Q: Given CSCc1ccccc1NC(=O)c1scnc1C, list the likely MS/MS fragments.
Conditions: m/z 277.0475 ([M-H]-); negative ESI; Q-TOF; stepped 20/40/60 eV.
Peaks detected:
70.996 100
98.007 99
132.045 17
132.048 3
277.050 23
